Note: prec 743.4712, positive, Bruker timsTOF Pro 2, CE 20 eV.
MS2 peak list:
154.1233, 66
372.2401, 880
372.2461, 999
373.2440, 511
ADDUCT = [2M+H]+
FORMULA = C20H29N5O2
PRECURSOR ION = C40H59N10O4+
SMILES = Cc1nn(C)c(C)c1C(C)NC(=O)c1ccc(N2CC(C)OC(C)C2)nc1
NAME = 6-(2,6-dimethylmorpholin-4-yl)-N-[1-(1,3,5-trimethyl-1H-pyrazol-4-yl)ethyl]pyridine-3-carboxamide
